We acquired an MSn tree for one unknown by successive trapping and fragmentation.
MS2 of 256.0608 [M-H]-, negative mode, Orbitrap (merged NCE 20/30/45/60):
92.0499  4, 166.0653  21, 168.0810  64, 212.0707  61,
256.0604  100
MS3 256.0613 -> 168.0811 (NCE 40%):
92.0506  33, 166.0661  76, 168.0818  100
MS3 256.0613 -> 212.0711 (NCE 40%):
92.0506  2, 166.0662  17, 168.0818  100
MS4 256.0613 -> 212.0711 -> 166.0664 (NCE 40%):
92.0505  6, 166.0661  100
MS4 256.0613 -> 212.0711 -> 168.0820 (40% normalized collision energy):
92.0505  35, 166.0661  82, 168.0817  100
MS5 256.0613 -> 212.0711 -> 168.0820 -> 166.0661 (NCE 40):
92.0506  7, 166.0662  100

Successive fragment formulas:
C14H10NO4- -(C2O4)-> C12H10N-
C14H10NO4- -(CO2)-> C13H10NO2- -(CH2O2)-> C12H8N-
C14H10NO4- -(CO2)-> C13H10NO2- -(CO2)-> C12H10N- -(H2)-> C12H8N-
FORMULA: C14H11NO4
NAME: 4,4'-Iminodibenzoic acid
SMILES: O=C(O)c1ccc(Nc2ccc(C(=O)O)cc2)cc1
